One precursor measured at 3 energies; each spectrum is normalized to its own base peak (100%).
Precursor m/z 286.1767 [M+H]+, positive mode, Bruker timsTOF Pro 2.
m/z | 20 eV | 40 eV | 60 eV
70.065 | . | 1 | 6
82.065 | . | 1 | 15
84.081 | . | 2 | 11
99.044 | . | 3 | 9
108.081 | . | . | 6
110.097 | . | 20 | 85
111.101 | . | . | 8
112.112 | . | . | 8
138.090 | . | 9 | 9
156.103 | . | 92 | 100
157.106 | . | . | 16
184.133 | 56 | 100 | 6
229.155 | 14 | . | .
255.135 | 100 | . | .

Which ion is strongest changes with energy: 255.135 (C12H19N2O4+) at the low end, 156.103 (C8H14NO2+) at the high end.
Question: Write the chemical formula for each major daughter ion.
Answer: 255.135 C12H19N2O4+; 229.155 C11H21N2O3+; 184.133 C10H18NO2+; 156.103 C8H14NO2+; 110.097 C7H12N+; 84.081 C5H10N+; 82.065 C5H8N+
Question: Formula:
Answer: C13H23N3O4
Question: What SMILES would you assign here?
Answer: CCOC(=O)C1CCCN(C(C)C(=O)NC(=O)NC)C1
